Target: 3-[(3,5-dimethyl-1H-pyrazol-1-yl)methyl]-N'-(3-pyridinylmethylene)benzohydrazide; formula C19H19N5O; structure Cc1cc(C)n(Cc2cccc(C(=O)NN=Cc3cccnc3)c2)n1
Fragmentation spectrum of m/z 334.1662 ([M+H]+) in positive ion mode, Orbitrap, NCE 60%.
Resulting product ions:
Big peaks (>30%): 90.046 [C7H6+]	118.041	134.060 [C8H8NO+] | Mid-size peaks (5-30%): 79.054 [C6H7+]	91.054 [C7H7+]	106.065 [C7H8N+]	119.049 [C8H7O+]	167.073 [C12H9N+]	168.081 [C12H10N+]	180.081	193.076 [C13H9N2+]	195.092 [C13H11N2+]
